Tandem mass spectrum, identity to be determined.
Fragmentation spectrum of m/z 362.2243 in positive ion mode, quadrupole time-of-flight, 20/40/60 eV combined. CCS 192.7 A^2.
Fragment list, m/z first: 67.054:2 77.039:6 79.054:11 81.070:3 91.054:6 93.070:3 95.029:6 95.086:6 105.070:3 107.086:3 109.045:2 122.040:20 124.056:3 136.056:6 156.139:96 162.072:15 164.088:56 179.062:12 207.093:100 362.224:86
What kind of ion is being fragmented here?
[M+H]+
Predicted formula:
C20H28FN3O2
In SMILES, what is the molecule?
COCC1(C2CCC2)CN(C(=O)NC2CCN(c3ccc(F)cc3)C2)C1
What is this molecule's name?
3-cyclobutyl-N-[1-(4-fluorophenyl)pyrrolidin-3-yl]-3-(methoxymethyl)azetidine-1-carboxamide
